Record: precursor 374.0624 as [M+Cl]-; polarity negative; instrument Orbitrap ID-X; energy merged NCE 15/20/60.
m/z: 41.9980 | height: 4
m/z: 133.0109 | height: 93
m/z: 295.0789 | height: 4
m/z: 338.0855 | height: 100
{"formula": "C19H17NO3S", "fragments": "338.0855 C19H16NO3S-, 41.9980 CNO-", "diagnostic_ions": "41.9980 = cyanate", "smiles": "c1cc(C(=O)OCCC)ccc1NC(=O)c1csc2ccccc12"}
